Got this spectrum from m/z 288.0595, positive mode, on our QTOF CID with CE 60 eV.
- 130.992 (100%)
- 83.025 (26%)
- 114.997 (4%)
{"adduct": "[M+H]+", "formula": "C9H13N5O2S2", "fragments": "130.992 C3H3N2O2S+, 114.997 C3H3N2OS+", "rdbe": "6", "smiles": "Cc1nnc(NS(=O)(=O)c2cnn(C(C)C)c2)s1"}
